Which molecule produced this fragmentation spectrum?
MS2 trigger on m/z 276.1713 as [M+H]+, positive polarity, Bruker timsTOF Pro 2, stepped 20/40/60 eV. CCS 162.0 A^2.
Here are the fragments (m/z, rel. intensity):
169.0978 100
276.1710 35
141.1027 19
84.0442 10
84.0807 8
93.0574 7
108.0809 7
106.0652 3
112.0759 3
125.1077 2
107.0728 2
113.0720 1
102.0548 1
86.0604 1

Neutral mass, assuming [M+H]+: 276.1713 - 1.0073 = 275.1640 Da.
Got 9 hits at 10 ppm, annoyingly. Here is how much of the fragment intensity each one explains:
C12H22FN3O3 -1.8 ppm, 97%
C15H21N3O2 +2.3 ppm, 99%
C12H25N3O2S -9.9 ppm, 97%
Note: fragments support C15H21N3O2 best. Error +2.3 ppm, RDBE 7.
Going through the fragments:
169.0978 C8H13N2O2+, loss of C7H9N
141.1027 C7H13N2O+, loss of C8H9NO
93.0574 C6H7N+, loss of C9H15N2O2
84.0807 C5H10N+, loss of C10H12N2O2
84.0442 C4H6NO+, loss of C11H16N2O
Rough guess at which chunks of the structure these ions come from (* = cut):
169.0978 *C(C)CN1C(=O)C(C)N(C)C1=O
93.0574 *N(*)c1ccccc1
Candidate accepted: CC1C(=O)N(CC(C)N(C)c2ccccc2)C(=O)N1C, C15H21N3O2.
A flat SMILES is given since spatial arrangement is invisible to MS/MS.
